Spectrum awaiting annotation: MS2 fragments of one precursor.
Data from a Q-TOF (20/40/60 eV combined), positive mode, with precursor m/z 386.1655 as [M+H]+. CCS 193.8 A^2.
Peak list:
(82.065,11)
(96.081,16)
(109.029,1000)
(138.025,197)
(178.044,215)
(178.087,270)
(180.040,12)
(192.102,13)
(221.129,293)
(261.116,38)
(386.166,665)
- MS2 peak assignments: 261.116 C13H17N4S+, 221.129 C12H17N2O2+, 178.087 C10H12NO2+, 178.044 C8H8N3S+, 138.025 C6H6N2S+, 109.029 C6H5O2+
- Write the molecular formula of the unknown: C19H23N5O2S
- SMILES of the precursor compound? Cc1occc1C(=O)NC1CCN(Cc2nc(-c3cnn(C)c3)cs2)CC1
